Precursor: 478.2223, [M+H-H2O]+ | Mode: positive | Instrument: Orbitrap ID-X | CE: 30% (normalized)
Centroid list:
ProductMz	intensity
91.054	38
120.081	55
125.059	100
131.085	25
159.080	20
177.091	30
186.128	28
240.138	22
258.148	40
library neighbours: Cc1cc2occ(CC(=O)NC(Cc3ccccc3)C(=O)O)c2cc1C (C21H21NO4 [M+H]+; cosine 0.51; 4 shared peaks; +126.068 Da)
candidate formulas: C28H33NO7 (-0.2 ppm), C20H37N3O9S (+1.1 ppm), C18H39F2N3O6S2 (+1.5 ppm), C15H38ClN7O7S (+2.8 ppm); 111 CHNOPSFCl formulas within 5 ppm
formula: C28H33NO7
rdbe: 13
smiles: CC1CC=CC2C3OC3(C)C(C)C3C(Cc4ccccc4)NC(=O)C23OC(=O)OC=CC(C)(O)C1=O
reported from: Mariannaea elegans, Aspergillus flavipes, Aspergillus clavatus and 3 more
